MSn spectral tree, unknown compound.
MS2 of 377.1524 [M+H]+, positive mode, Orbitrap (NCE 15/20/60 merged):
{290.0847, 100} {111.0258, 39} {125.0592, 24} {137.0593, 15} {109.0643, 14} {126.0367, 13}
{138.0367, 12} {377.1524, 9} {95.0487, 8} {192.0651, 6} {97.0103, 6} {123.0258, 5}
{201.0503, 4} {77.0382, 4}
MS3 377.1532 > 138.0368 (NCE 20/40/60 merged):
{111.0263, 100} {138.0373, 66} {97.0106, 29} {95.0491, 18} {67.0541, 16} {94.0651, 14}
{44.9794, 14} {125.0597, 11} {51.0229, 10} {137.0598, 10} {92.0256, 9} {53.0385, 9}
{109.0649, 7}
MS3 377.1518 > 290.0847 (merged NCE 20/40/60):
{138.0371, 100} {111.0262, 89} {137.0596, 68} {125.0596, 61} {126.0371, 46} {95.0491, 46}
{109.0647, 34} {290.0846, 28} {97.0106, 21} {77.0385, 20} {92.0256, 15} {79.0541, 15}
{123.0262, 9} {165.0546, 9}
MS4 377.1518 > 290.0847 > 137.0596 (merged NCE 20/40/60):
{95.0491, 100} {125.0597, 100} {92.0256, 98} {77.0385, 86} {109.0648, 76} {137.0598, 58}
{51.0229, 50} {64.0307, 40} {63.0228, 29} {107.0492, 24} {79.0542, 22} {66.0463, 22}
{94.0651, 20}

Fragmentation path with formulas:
C19H25N2O4S+ -(C12H17NO4)-> C7H8NS+
C19H25N2O4S+ -(C4H9NO)-> C15H16NO3S+ -(C7H7NOS)-> C8H9O2+
Assigned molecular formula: C19H24N2O4S. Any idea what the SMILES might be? COc1cccc(OCC(=O)NCC(c2cccs2)N2CCOCC2)c1.
